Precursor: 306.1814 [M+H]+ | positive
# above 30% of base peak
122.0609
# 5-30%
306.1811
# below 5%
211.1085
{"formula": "C16H23N3O3", "fragments": "122.0609 C7H8NO+", "smiles": "CC(=O)N1CCOC2CCN(C(=O)c3ccc(C)n3C)CC21", "instrument": "Bruker timsTOF Pro 2", "collision_energy": "20 eV", "ccs": "167.6"}
